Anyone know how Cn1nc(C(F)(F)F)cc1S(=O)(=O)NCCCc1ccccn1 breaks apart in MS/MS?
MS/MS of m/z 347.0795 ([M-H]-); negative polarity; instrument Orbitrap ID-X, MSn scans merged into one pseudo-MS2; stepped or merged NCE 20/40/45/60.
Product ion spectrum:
# mass,abundance,Annotation
64.970,5,HO2S-
68.996,9,CF3-
77.965,76,NO2S-
79.030,4,C4H3N2-
149.021,8,
164.044,22,
228.006,100,C5H5F3N3O2S-
347.079,32,C13H14F3N4O2S-
